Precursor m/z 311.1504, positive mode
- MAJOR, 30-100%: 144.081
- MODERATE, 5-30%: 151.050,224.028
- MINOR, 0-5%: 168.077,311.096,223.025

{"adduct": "[M+H]+", "formula": "C17H18N4O2", "fragments": "168.077 C7H10N3O2+, 151.050 C7H7N2O2+, 144.081 C10H10N+", "rdbe": "11", "groups": "amide, benzene ring, indole, pyrazole", "smiles": "n1cc(C(=O)NCc2ccc3[nH]c(C)cc3c2)c2n1CCCO2", "instrument": "Orbitrap ID-X", "collision_energy": "30% (normalized)"}
